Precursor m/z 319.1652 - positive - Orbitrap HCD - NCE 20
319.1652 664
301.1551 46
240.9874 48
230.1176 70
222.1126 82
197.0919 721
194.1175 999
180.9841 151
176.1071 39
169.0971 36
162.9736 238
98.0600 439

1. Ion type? [M+H]+
2. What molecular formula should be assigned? C17H22N2O4
3. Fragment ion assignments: 230.1176 C14H16NO2+; 222.1126 C12H16NO3+; 197.0919 C9H13N2O3+; 194.1175 C11H16NO2+; 98.0600 C5H8NO+
4. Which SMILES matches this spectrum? COc1cccc(C2CN(C(=O)C3CCCC(=O)N3)CCO2)c1
